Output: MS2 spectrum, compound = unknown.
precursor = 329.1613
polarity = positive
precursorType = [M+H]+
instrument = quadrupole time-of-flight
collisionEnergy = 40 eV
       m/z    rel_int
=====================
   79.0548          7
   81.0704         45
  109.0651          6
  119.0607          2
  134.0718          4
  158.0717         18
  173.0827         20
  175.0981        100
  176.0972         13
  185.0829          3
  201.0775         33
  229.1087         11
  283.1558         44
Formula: C17H20N4O3
Structural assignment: Cc1nc(-c2cccc(NC(=O)C3CCC(C(=O)O)CC3)c2)n[nH]1
